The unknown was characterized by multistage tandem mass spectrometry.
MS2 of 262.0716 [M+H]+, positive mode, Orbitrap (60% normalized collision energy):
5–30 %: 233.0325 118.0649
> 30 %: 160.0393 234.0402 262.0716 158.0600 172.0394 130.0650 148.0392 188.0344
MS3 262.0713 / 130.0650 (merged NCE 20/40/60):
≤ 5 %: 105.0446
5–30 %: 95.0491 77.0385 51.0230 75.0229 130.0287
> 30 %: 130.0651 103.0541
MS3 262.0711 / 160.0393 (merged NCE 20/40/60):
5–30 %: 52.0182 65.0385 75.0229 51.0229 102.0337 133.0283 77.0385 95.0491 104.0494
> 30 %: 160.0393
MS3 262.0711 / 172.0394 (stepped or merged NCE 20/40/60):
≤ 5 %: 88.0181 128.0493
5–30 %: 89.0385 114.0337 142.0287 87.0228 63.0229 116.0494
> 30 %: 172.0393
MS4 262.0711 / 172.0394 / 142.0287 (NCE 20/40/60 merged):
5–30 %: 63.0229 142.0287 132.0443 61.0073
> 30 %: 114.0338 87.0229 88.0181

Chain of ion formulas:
C13H12NO5+, minus C4H6O3 gives C9H6NO2+
C13H12NO5+, minus C3H6O3 gives C10H6NO2+, minus CH2O gives C9H4NO+
What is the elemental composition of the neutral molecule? C13H11NO5. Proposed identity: oxolinic acid. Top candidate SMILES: CCn1cc(C(=O)O)c(=O)c2cc3c(cc21)OCO3.
